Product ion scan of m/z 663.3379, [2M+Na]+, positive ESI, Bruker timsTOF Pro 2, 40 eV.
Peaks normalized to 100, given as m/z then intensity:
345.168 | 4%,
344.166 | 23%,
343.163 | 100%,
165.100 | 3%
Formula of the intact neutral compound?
C17H24N2O4
DBE:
7
Please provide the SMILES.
CNC(=O)C1CCN(C(=O)COc2ccc(C)cc2OC)CC1
